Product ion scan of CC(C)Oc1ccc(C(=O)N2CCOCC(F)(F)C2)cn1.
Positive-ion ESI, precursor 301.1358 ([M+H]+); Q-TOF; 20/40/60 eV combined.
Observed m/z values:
259.0894 100
124.0397 12
120.0259 9
164.0523 6
190.0678 3
106.0292 3
239.0832 3
94.0293 2
122.0242 2
134.0416 2
